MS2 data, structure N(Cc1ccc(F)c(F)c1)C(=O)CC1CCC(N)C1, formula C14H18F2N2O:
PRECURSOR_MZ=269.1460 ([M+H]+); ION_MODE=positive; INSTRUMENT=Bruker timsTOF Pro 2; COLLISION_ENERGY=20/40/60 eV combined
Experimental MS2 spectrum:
- S (above 30% of base peak): 127.036	252.120	269.147
- M (5-30%): 126.092	101.020	83.086	107.030
- W (below 5%): 84.082
